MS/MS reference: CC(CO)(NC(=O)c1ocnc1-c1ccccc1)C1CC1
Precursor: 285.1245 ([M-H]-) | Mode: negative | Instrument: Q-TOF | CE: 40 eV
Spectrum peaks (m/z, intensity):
intense:
117.0349
moderate:
144.0454 [C9H6NO-]
CCS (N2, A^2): 168.7
